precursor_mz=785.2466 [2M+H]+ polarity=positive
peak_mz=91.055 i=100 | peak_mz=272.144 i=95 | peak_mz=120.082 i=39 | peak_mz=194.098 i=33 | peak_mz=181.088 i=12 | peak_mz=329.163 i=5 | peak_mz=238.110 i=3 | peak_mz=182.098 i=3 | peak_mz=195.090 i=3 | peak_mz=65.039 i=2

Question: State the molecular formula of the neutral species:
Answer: C22H20N2O3S
Question: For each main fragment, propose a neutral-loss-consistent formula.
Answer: 194.098 C14H12N+, 120.082 C8H10N+, 91.055 C7H7+
Question: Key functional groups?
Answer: amide, sulfonamide, benzene ring
Question: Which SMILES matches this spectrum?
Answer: O=C(CNS(=O)(=O)Cc1ccccc1)Nc1ccc2c(c1)Cc1ccccc1-2
Question: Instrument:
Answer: Bruker timsTOF Pro 2
Question: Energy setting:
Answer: 60 eV
Question: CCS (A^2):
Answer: 271.5
